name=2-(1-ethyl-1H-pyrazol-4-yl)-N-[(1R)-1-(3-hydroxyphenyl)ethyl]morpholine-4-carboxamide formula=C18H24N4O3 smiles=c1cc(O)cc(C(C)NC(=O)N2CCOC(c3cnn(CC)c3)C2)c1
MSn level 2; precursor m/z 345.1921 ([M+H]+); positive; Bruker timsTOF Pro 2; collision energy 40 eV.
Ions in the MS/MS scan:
# m/z  INTENSITY
77.039  12
86.061  14
91.055  10
93.070  14
95.061  7
97.077  8
103.055  16
109.077  11
111.056  6
111.092  5
121.065  100
123.092  19
127.087  11
135.092  4
137.095  48
139.087  70
164.119  13
182.129  92
207.124  9
225.135  6
CCS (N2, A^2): 175.2
